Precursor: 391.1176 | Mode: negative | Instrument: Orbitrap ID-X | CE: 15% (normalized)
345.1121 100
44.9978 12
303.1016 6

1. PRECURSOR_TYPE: [M+HCOO]-
2. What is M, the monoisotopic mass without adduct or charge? 346.1197
3. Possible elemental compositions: C17H19ClN4O2 (-0.7 ppm), C13H17F3N6S (+1.9 ppm), C14H28ClFO2S2 (-2.7 ppm), C12H19ClF4N4O (+3.0 ppm); 41 CHNOPSFCl formulas within 5 ppm
4. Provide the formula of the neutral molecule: C17H19ClN4O2
5. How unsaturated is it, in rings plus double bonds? 10
6. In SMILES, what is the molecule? CC(=O)N1CCC(NC(=O)CCn2cc(Cl)cn2)c2ccccc21
